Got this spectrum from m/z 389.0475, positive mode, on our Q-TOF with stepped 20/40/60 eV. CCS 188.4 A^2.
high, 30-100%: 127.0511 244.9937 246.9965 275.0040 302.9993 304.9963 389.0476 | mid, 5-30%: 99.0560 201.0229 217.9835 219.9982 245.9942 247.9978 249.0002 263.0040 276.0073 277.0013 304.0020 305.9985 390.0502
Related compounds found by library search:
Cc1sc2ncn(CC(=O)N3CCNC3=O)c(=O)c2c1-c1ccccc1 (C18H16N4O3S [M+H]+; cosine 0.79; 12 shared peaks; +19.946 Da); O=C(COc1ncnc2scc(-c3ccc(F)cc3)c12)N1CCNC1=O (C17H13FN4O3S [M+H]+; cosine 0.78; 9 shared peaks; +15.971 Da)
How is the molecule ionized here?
[M+H]+
Exact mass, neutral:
388.0397
Which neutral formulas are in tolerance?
C13H16Cl2F2N2O5 (-0.5 ppm), C17H13ClN4O3S (+1.4 ppm), C23H13FOS2 (+2.7 ppm), C12H13ClF4N4O2S (+4.7 ppm), C9H9ClF4N8O3 (-5.2 ppm); 229 CHNOPSFCl formulas within 10 ppm
Q: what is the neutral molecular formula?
C17H13ClN4O3S
Substructure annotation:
amide; imide; urea; benzene ring; thiophene; pyrimidine; aryl chloride
Elucidated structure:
O=C(COc1ncnc2scc(-c3ccc(Cl)cc3)c12)N1CCNC1=O
